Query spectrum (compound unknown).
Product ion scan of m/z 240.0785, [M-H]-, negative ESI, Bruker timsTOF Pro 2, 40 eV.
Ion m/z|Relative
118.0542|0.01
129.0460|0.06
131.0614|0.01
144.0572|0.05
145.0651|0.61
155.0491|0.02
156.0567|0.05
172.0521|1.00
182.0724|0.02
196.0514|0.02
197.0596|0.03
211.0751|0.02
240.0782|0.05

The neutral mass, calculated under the [M-H]- assumption, is 240.0785 + 1.0073 = 241.0858 Da.
Taking C13H11N3O2 from the 14 candidates at 10 ppm (+2.7 ppm error, RDBE 10).
Sub-formulas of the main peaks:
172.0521 C9H6N3O-, loss of C4H4O
156.0567 C9H6N3-, loss of C4H4O2
144.0572 C8H6N3-, loss of C5H4O2
129.0460 C8H5N2-, loss of C5H5NO2
Fragment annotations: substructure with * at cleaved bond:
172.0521 *C(=O)Nc1ccc2[nH]c(C)nc2c1
144.0572 *Nc1ccc2[nH]c(C)nc2c1
129.0460 *c1ccc2[nH]c(C)nc2c1
Structure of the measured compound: N-(2-methyl-1H-1,3-benzodiazol-5-yl)furan-2-carboxamide, C13H11N3O2, Cc1nc2cc(NC(=O)c3ccco3)ccc2[nH]1.
